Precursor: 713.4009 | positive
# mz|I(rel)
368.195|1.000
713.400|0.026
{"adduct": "[2M+Na]+", "formula": "C19H27N3O3", "fragments": "368.195 C19H27N3NaO3+", "instrument": "Bruker timsTOF Pro 2", "collision_energy": "20 eV", "ccs": "274.1"}
